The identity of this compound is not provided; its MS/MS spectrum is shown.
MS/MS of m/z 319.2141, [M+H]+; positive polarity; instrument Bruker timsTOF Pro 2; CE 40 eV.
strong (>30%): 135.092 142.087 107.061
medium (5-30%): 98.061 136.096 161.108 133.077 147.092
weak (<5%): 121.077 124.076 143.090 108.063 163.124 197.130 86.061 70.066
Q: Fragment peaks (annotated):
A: 161.108 C10H13N2+; 147.092 C9H11N2+; 142.087 C7H12NO2+; 135.092 C8H11N2+; 133.077 C8H9N2+; 121.077 C7H9N2+; 107.061 C6H7N2+; 98.061 C5H8NO+
Q: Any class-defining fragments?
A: 70.066 = pyrrolinium (proline/pyrrolidine immonium)
Q: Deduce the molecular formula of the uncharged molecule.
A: C17H26N4O2
Q: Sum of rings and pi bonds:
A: 7
Q: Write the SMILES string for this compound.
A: O=C1CCCN1CC(O)CN1CCCN(c2ccccn2)CC1
